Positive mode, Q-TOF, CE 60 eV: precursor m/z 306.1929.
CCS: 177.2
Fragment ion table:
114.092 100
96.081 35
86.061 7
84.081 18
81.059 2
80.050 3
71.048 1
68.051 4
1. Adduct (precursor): [M+H]+
2. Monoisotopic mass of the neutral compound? 305.1852
3. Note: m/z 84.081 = C5H10N+
4. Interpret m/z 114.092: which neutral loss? C9H12N4O
5. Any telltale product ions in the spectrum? 84.081 = tetrahydropyridinium (piperidine type)
6. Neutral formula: C15H23N5O2
7. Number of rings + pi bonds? 7
8. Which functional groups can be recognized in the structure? amide; alcohol; tertiary amine; aniline nitrogen; piperidine; piperazine
9. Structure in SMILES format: O=C(CN1CCCC(O)C1)N1CCN(c2cnccn2)CC1
